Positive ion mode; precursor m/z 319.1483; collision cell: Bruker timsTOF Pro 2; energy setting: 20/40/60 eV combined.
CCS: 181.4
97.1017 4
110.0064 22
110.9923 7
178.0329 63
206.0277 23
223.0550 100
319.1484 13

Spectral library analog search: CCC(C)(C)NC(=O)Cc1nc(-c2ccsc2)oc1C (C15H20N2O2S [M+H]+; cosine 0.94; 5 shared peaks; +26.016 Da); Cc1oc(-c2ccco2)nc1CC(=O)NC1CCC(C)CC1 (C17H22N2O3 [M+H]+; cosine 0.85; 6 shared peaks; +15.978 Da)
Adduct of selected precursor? [M+H]+
Computed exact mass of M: 318.1402
Formula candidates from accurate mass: C12H17F3N6O (-1.8 ppm), C17H22N2O2S (+2.6 ppm), C10H25ClFN4O2P (+7.1 ppm), C19H23ClO2 (+7.4 ppm), C11H22ClF3N4O (-7.5 ppm); 46 CHNOPSFCl formulas within 10 ppm
Based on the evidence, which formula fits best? C17H22N2O2S
Annotated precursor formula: C17H23N2O2S+
Assign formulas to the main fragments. 223.0550 C10H11N2O2S+; 206.0277 C10H8NO2S+; 178.0329 C9H8NOS+; 97.1017 C7H13+
Connectivity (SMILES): Cc1oc(-c2ccsc2)nc1CC(=O)NC1(C)CCCCC1
